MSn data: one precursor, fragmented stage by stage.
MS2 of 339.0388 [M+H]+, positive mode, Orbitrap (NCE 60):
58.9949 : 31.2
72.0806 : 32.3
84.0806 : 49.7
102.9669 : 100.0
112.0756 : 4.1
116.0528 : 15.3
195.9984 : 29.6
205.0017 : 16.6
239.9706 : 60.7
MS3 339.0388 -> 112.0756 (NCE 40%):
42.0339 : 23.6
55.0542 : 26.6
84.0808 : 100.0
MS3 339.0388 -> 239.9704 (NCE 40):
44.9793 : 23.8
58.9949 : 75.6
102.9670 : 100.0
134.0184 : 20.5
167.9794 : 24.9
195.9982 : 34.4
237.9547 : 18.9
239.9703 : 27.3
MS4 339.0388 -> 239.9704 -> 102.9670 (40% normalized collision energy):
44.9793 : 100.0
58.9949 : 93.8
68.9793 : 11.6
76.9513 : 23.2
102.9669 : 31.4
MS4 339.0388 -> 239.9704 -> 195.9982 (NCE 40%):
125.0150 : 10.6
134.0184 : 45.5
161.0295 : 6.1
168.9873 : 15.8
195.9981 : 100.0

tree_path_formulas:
C15H16ClN2OS2+ -(C9H6ClNS2)-> C6H10NO+
C15H16ClN2OS2+ -(C5H9NO)-> C10H7ClNS2+ -(CS)-> C9H7ClNS+
Q: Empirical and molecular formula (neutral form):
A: C15H15ClN2OS2
Q: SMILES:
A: C1CCN(C(=O)CSc2nc(-c3ccc(Cl)cc3)cs2)C1
